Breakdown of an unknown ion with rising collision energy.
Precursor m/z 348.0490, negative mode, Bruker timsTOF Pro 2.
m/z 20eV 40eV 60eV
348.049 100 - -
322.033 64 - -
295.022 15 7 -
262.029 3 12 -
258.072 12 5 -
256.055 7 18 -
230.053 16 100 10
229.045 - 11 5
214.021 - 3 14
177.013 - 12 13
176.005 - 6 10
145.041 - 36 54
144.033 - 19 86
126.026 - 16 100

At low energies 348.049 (C15H14N3O3S2-) dominates the spectrum; 126.026 (C5H6N2S-) does so at high energies.
So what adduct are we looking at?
[M-H]-
Label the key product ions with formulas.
322.033 C13H12N3O3S2-, 295.022 C12H11N2O3S2-, 230.053 C12H10N2OS-, 229.045 C12H9N2OS-, 214.021 C11H6N2OS-, 126.026 C5H6N2S-
Formula:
C15H15N3O3S2
SMILES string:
C#CCNS(=O)(=O)c1cccc(C(=O)Nc2nc(C)c(C)s2)c1
Identify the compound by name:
N-(4,5-dimethyl-1,3-thiazol-2-yl)-3-[(prop-2-yn-1-yl)sulfamoyl]benzamide
